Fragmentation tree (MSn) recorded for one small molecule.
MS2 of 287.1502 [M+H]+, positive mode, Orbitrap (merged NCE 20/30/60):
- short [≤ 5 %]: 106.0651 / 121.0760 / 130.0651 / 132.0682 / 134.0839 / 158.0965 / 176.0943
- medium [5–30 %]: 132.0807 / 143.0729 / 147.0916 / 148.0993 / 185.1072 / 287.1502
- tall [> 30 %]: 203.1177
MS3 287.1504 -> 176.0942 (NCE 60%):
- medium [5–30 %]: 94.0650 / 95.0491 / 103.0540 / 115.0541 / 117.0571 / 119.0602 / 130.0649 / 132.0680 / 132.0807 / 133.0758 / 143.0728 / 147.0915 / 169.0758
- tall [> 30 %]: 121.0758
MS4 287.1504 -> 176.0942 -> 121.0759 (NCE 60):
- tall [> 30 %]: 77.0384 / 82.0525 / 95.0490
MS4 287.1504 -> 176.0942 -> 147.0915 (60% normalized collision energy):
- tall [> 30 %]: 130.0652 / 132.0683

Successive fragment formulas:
C15H19N4O2+ -(C5H7N2O)-> C10H12N2O+ -(C3H3O)-> C7H9N2+
C15H19N4O2+ -(C5H7N2O)-> C10H12N2O+ -(CHO)-> C9H11N2+
Question: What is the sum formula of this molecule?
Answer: C15H18N4O2
Question: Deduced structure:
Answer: C1(=O)CCCc2cc(NC(C)c3nc(C)no3)ccc2N1
